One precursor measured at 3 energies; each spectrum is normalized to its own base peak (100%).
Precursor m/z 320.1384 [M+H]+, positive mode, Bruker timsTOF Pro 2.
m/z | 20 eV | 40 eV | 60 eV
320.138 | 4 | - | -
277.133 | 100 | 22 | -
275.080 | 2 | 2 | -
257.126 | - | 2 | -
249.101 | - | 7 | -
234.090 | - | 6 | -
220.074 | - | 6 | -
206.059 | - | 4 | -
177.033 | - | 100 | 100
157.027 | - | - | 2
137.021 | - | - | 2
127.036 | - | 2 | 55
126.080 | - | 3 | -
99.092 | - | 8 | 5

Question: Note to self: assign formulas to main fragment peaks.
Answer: 277.133 C13H17F4N2+
Question: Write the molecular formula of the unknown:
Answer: C14H17F4N3O
Question: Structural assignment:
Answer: NC(=O)N1CCCN(Cc2ccc(F)cc2C(F)(F)F)CC1
